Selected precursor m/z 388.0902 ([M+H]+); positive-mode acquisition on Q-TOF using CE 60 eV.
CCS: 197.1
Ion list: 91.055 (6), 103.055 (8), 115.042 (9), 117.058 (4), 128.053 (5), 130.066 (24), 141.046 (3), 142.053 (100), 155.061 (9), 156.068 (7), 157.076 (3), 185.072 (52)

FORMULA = C17H17N5O2S2
GROUPS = amide, thioether, benzene ring
SMILES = c1ccc(-n2ccc(=O)c(C(=O)Nc3nnc(SCCC)s3)n2)cc1C
NAME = 1-(3-methylphenyl)-4-oxo-N-[5-(propylsulfanyl)-1,3,4-thiadiazol-2-yl]-1,4-dihydropyridazine-3-carboxamide
